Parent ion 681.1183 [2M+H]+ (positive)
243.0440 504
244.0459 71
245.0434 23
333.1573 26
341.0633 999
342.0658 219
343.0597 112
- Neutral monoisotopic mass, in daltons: 340.0551
- Proposed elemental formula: C14H16N2O4S2
- Instrument: Bruker timsTOF Pro 2
- CE: 20 eV
- CCS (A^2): 241.3
